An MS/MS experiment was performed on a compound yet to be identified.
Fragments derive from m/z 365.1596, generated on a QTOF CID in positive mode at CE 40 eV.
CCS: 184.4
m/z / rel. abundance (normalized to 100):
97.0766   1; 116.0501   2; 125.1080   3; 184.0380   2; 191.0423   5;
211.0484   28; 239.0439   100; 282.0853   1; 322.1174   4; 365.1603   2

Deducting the [M+H]+ adduct from the precursor gives 365.1596 - 1.0073 = 364.1523 Da.
A 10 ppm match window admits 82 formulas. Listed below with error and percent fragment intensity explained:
C14H21N8O2P -0.5 ppm, 100%
C13H17FN10O2 +0.9 ppm, 100%
C18H19F3N4O +3.4 ppm, 100%
C16H16N10O +4.0 ppm, 100%
C18H19F3N4O and C16H16N10O tie on the fragments. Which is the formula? C18H19F3N4O (+3.4 ppm, RDBE 10).
Explained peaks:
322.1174 C16H15F3N3O+, loss of C2H5N
239.0439 C11H6F3N2O+, loss of C7H14N2
211.0484 C10H6F3N2+, loss of C8H14N2O
125.1080 C7H13N2+, loss of C11H7F3N2O
Here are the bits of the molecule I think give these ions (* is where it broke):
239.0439 *C(=O)c1cccc(-n2nccc2C(F)(F)F)c1
211.0484 *c1cccc(-n2nccc2C(F)(F)F)c1
125.1080 *N1CCN2CCCC2C1
Top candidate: 1-(3-{octahydropyrrolo[1,2-a]pyrazine-2-carbonyl}phenyl)-5-(trifluoromethyl)-1H-pyrazole, C18H19F3N4O, SMILES O=C(c1cccc(-n2nccc2C(F)(F)F)c1)N1CCN2CCCC2C1
